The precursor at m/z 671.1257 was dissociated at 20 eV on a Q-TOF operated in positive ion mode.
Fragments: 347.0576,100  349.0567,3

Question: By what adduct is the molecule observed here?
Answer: [2M+Na]+
Question: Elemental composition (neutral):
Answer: C15H14ClFN2O3
Question: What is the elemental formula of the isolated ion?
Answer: C30H28Cl2F2N4NaO6+
